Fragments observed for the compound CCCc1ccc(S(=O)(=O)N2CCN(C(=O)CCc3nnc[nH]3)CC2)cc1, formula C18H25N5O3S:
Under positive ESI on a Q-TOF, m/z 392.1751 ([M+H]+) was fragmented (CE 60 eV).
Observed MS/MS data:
strong (>30%): 96.056 124.051
medium (5-30%): 85.076 91.055
weak (<5%): 119.086
CCS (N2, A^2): 192.5
